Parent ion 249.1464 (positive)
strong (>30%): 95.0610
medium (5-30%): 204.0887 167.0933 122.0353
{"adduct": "[M+H]+", "neutral_mass": "248.1386", "candidate_formulas": "C13H19F3O (+1.3 ppm), C11H16N6O (+2.3 ppm), C11H24N2S2 (+4.2 ppm), C9H21N4O2P (-4.4 ppm); 11 CHNOPSFCl formulas within 10 ppm", "formula": "C11H16N6O", "fragments": "204.0887 C9H10N5O+; 167.0933 C7H11N4O+; 122.0353 C5H4N3O+; 95.0610 C5H7N2+", "neutral_losses": "C2H7N (dimethylamine or ethylamine) to 204.0887", "rdbe": "7", "smiles": "n1ccc(CNc2[nH]ncc2C(=O)N(C)C)n1C", "instrument": "Bruker timsTOF Pro 2", "collision_energy": "20 eV", "ccs": "158.9"}
